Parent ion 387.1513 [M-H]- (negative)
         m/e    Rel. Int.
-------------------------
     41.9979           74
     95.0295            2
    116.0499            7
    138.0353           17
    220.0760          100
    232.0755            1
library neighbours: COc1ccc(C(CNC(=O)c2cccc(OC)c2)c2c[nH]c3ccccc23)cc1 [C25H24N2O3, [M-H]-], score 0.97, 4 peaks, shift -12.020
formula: C24H21FN2O2
smiles: COc1ccc(C(CNC(=O)c2ccc(F)cc2)c2c[nH]c3ccccc23)cc1
instrument: Orbitrap ID-X
collision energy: NCE 60
